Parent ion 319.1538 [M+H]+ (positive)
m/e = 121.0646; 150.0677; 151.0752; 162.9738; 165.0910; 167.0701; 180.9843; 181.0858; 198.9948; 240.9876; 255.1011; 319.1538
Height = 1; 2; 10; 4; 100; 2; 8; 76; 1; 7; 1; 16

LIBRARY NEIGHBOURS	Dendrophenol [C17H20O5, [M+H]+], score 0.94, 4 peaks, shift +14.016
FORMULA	C18H22O5
FRAGMENTS	181.0858 C10H13O3+, 165.0910 C10H13O2+, 151.0752 C9H11O2+
RDBE	8
NP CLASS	Shikimates and Phenylpropanoids; Stilbenoids
GROUPS	phenol, methoxy, benzene ring
SMILES	C(Cc1ccc(OC)c(OC)c1)c1cc(OC)c(O)c(OC)c1
NAME	Chrysotoxine
INSTRUMENT	Orbitrap ID-X
COLLISION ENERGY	NCE 15%
